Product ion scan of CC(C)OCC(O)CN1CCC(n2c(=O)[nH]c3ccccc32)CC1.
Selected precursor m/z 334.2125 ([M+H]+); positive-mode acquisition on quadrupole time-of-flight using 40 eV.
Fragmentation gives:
96.0812 9 C6H10N+
98.0968 53 C6H12N+
122.0968 29 C8H12N+
142.1230 7 C8H16NO+
147.0559 8 C8H7N2O+
158.1181 33 C8H16NO2+
173.0717 75 C10H9N2O+
187.0871 100 C11H11N2O+
198.1491 7 C11H20NO2+
201.1028 97 C12H13N2O+
230.1297 43 C13H16N3O+
274.1558 28 C15H20N3O2+
292.1670 34 C15H22N3O3+
334.2136 22 C18H28N3O3+
Collision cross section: 183.2
